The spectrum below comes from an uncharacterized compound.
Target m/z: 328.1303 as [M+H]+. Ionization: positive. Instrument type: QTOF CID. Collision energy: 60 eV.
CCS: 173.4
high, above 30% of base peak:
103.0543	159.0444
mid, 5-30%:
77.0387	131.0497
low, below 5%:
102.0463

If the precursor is [M+H]+, then M = 328.1303 - 1.0073 = 327.1230 Da.
Formula: C17H17N3O4, +3.4 ppm, RDBE 11 (one of 49 candidates at 10 ppm).
Peak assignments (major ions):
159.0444 C10H7O2+, loss of C7H11N3O2
131.0497 C9H7O+, loss of C8H11N3O3
103.0543 C8H7+, loss of C9H11N3O4
102.0463 C8H6+, loss of C9H12N3O4
77.0387 C6H5+, loss of C11H13N3O4; phenyl
Structural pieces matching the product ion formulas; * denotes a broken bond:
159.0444 *C(=O)c1c(C)oc2ccccc12
131.0497 *c1c(C)oc2ccccc12
What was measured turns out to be c1ccc2oc(C)c(C(=O)N3CCOCC3c3noc(C)n3)c2c1, i.e. C17H17N3O4.
Note: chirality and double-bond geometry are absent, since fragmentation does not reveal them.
